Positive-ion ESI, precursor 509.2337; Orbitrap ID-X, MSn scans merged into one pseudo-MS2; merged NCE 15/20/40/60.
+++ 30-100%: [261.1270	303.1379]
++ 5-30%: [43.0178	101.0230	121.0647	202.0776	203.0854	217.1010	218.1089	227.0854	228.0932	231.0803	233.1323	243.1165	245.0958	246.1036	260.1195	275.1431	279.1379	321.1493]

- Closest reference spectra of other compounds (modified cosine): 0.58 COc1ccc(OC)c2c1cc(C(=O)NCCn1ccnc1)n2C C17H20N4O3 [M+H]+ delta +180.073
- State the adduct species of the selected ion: [M+H]+
- Monoisotopic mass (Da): 508.2273
- Formula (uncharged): C27H34F2O7
- What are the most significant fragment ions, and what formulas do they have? 121.0647 C8H9O+; 101.0230 C4H5O3+; 43.0178 C2H3O+
- IHD? 10
- How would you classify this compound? Lipids and lipid-like molecules > Steroids and steroid derivatives > Pregnane steroids
- SMILES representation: CCCC(=O)OC1(C(=O)COC(C)=O)CCC2C3CC(F)C4=CC(=O)C=CC4(C)C3(F)C(O)CC21C
- What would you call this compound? difluprednate
